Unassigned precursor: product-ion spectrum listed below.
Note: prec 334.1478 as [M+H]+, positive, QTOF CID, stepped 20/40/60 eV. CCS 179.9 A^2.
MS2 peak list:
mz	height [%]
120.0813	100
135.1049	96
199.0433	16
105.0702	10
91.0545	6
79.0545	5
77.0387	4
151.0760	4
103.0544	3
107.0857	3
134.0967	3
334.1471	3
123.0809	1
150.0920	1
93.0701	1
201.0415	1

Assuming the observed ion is [M+H]+, M is 334.1478 - 1.0073 = 333.1405 Da.
Accurate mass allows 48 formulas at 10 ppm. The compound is C18H23NO3S (+2.0 ppm, 8 rings plus double bonds).
The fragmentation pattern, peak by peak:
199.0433 C9H11O3S+, loss of C9H13N
135.1049 C9H13N+, loss of C9H11O3S
120.0813 C8H10N+, loss of C10H14O3S
105.0702 C8H9+, loss of C10H15NO3S
91.0545 C7H7+, loss of C11H17NO3S; benzyl/tropylium
77.0387 C6H5+, loss of C12H19NO3S; phenyl
The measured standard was N-(2-ethyl-6-methylphenyl)-2-methoxy-4,5-dimethylbenzene-1-sulfonamide (C18H23NO3S), SMILES c1(C)cc(OC)c(S(=O)(=O)Nc2c(C)cccc2CC)cc1C.
